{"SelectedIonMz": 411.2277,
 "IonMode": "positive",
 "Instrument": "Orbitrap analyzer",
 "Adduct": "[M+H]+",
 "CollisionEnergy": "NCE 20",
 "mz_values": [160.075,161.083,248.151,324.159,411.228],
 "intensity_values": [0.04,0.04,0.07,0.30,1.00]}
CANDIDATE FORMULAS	C24H30N2O4 (-0.3 ppm), C27H29F3 (-4.2 ppm), C22H35O5P (-4.4 ppm); 39 CHNOPSFCl formulas within 5 ppm
FORMULA	C24H30N2O4
NEUTRAL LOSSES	C4H9NO (morpholine) to 324.159
SMILES	CC1(C)Cc2cccc(OCc3ccc(C(=O)NCCN4CCOCC4)cc3)c2O1
